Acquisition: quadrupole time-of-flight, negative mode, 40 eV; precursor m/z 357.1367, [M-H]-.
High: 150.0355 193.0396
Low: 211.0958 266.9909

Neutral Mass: 358.1441
Formula: C18H19FN4O3
Smiles: CCn1nccc1C1OCCC1NC(=O)Cc1noc2ccc(F)cc12
